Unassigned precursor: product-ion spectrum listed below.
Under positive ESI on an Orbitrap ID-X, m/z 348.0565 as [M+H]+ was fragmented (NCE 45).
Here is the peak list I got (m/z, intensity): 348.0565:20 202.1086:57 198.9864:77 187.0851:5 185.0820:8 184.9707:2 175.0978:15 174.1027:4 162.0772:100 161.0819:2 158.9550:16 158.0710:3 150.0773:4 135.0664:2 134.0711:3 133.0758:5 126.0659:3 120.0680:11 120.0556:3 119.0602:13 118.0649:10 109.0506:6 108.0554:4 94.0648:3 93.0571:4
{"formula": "C13H14BrN7", "smiles": "c1nn(CC2CN(c3cc(C)nc4ncnn34)C2)cc1Br"}
